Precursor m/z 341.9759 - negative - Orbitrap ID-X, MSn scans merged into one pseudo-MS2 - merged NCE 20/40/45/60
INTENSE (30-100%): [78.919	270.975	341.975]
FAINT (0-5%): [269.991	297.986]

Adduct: [M-H]-
Formula: C16H10BrNO3
Smiles: OC1=C(c2ccc(-c3ccc(Br)cc3)cc2)C(=O)NC1=O
